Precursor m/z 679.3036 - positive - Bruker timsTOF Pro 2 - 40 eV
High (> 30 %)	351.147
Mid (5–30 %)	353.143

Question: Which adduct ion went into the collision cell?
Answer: [2M+Na]+
Question: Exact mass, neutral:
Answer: 328.1569
Question: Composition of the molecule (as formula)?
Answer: C14H24N4O3S
